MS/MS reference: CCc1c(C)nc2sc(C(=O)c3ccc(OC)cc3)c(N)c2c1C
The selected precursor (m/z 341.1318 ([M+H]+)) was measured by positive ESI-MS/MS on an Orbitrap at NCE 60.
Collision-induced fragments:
low (up to 5%): [298.1134	281.1106	269.1107	231.0948	206.0869	95.0490]
mid (5 to 30%): [326.1080	311.0848	309.1054	283.0900	190.0555	178.0685]
high (over 30%): [341.1314	325.1001	297.1055	233.0743	205.0794	135.0439]
